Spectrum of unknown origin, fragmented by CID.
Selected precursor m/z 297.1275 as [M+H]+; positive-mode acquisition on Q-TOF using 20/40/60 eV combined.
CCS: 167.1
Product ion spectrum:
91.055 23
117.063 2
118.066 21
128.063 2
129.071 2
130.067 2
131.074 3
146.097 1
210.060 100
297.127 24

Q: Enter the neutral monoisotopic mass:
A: 296.1195
Q: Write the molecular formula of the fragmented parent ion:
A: C14H21N2O3S+
Q: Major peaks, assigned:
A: 210.060 C10H12NO2S+, 118.066 C8H8N+, 91.055 C7H7+
Q: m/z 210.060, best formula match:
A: C10H12NO2S+
Q: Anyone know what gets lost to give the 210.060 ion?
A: C4H9NO
Q: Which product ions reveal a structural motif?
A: 91.055 = benzyl/tropylium
Q: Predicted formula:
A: C14H20N2O3S
Q: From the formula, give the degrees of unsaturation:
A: 6
Q: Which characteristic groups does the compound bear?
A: secondary amine, aniline nitrogen, sulfonamide, benzene ring
Q: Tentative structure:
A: O=S1(=O)CCCN1c1cccc(CNC2CCOC2)c1
